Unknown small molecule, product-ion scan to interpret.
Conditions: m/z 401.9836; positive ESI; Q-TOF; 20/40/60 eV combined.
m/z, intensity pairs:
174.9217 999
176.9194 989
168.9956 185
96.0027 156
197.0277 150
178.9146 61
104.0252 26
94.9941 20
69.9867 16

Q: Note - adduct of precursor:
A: [M+H]+
Q: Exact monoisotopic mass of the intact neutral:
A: 400.9755
Q: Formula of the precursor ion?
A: C15H17BrNO3S2+
Q: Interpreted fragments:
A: 197.0277 C9H9O3S+; 174.9217 C5H4BrS+; 168.9956 C7H5O3S+; 96.0027 C5H4S+
Q: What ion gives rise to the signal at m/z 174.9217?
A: C5H4BrS+
Q: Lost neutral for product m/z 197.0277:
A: C6H8BrNS
Q: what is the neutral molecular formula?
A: C15H16BrNO3S2
Q: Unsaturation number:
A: 8
Q: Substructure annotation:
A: amide; benzene ring; thiophene; aryl bromide
Q: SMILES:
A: CCS(=O)(=O)c1ccccc1C(=O)N(C)Cc1cc(Br)cs1
Q: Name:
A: N-[(4-bromothiophen-2-yl)methyl]-2-(ethanesulfonyl)-N-methylbenzamide
